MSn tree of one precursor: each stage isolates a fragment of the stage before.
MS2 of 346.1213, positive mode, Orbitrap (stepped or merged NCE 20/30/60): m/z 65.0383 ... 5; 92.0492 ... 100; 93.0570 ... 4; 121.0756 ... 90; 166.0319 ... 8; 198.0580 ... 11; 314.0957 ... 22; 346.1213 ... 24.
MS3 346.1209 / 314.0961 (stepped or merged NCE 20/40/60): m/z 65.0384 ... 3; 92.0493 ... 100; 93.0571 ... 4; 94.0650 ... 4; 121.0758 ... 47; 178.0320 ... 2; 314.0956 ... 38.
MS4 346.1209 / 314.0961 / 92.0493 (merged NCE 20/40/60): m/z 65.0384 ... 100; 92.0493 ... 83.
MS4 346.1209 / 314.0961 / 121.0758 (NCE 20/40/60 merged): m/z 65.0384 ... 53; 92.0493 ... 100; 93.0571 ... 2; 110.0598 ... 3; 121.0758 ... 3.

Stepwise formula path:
C17H20N3O3S+, minus CH4O gives C16H16N3O2S+, minus C10H10N2O2S gives C6H6N+
C17H20N3O3S+, minus CH4O gives C16H16N3O2S+, minus C9H7NO2S gives C7H9N2+
Adduct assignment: [M+H]+
What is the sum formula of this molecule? C17H19N3O3S
Elucidated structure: COC(=O)c1c(NC(=O)CNCc2cccnc2)sc2c1CCC2
